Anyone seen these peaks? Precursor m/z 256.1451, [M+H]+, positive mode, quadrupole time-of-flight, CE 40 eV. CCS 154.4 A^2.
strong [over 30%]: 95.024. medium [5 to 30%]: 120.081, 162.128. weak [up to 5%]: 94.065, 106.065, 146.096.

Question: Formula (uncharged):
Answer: C15H17N3O
Question: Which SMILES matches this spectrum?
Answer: CC1CCCN(C(=O)c2cc[nH]n2)c2ccccc21
Question: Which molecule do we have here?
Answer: 5-methyl-1-(1H-pyrazole-3-carbonyl)-2,3,4,5-tetrahydro-1H-1-benzazepine
